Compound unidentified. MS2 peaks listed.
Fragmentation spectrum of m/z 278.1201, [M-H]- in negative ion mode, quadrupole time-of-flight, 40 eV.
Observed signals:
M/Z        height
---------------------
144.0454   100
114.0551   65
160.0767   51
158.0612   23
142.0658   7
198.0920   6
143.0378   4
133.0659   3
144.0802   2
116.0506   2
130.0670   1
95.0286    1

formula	C15H18FNO3
smiles	CC(CC(=O)N1CCC(C(=O)O)C1)c1ccccc1F
name	1-[3-(2-fluorophenyl)butanoyl]pyrrolidine-3-carboxylic acid
